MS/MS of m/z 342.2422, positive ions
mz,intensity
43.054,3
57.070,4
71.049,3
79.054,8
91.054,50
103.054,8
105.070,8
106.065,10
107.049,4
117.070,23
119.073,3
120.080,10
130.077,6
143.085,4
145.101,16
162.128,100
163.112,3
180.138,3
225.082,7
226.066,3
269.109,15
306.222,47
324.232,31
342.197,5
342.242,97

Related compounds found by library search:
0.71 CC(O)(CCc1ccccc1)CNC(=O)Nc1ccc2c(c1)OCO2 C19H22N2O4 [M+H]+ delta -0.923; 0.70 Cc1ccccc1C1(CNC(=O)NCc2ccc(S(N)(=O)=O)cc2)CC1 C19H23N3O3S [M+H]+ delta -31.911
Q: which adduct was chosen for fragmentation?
[M+H]+
Monoisotopic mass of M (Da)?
341.2355
Determine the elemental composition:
C22H31NO2
Annotated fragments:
324.232 C22H30NO+; 306.222 C22H28N+; 162.128 C11H16N+; 145.101 C11H13+; 120.080 C8H10N+; 117.070 C9H9+; 106.065 C7H8N+; 91.054 C7H7+
Which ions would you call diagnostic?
91.054 = benzyl/tropylium
Tentative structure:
CCCC(NC(CCC)C(O)c1ccccc1)C(O)c1ccccc1
Instrument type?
Orbitrap ID-X
Energy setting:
merged NCE 20/30/60
